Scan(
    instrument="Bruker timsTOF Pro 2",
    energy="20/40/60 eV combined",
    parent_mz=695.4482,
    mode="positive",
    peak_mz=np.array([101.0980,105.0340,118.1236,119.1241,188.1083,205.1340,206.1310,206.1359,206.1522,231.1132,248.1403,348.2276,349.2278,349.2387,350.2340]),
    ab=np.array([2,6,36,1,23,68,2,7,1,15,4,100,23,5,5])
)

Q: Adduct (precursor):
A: [2M+H]+
Q: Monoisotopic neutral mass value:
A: 347.2209
Q: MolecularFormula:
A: C19H29N3O3
Q: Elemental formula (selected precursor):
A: C38H59N6O6+
Q: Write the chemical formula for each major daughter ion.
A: 348.2276 C19H30N3O3+; 231.1132 C13H15N2O2+; 205.1340 C12H17N2O+; 188.1083 C12H14NO+; 118.1236 C6H16NO+
Q: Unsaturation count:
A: 7
Q: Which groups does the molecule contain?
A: amide, alcohol, urea, benzene ring, piperidine
Q: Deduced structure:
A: CC(C)C(C)(CO)NC(=O)NC1CCN(C(=O)c2ccccc2)CC1
